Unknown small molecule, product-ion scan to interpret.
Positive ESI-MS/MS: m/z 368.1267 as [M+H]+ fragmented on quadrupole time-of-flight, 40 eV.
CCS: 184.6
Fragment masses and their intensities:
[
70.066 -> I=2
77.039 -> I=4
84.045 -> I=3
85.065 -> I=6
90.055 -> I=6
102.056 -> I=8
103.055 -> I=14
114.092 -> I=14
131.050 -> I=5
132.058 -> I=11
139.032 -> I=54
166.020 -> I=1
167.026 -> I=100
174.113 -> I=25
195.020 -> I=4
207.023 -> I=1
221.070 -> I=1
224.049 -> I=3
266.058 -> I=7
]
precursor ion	C18H23ClNO5+
formula	C18H22ClNO5
smiles	O=C(O)CCN(C(=O)C1COc2ccc(Cl)cc2C1)C1CCOCC1
